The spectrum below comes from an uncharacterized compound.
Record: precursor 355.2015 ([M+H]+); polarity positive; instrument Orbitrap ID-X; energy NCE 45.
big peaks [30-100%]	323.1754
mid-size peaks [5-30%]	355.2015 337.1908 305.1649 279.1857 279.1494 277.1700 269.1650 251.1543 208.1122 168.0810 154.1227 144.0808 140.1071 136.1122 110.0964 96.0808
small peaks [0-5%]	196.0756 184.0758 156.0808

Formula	C21H26N2O3
Smiles	COC(=O)C1=C2Nc3ccccc3C23CCN2CCCC(C(C)O)(C1)C23
Name	Minovincinine
Main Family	Apocynaceae
